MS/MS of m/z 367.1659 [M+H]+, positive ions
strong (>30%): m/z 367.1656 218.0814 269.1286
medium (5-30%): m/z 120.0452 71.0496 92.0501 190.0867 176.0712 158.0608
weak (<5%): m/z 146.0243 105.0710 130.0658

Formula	C21H22N2O4
Smiles	c1(O)ccc2c(c1)CN(C(=O)c1cccc(NC(=O)C3CCCO3)c1)CC2
Name	N-[3-(7-hydroxy-1,2,3,4-tetrahydroisoquinoline-2-carbonyl)phenyl]oxolane-2-carboxamide
Instrument	Bruker timsTOF Pro 2
Collision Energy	20/40/60 eV combined
Ccs	194.4
